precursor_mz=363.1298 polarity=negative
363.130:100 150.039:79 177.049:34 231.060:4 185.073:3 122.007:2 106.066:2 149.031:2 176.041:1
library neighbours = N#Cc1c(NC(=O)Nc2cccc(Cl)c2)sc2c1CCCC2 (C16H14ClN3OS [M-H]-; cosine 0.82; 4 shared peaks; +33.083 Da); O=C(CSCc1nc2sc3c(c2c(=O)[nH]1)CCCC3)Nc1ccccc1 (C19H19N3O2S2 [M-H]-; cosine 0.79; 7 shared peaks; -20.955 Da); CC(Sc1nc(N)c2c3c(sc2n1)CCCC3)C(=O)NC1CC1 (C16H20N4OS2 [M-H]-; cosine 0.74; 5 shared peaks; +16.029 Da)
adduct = [M-H]-
formula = C17H21FN4O2S
smiles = C(=O)(CCN1CC(F)CC1C(N)=O)Nc1sc2c(c1C#N)CCCC2
instrument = Bruker timsTOF Pro 2
collision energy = 20/40/60 eV combined
ccs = 186.7
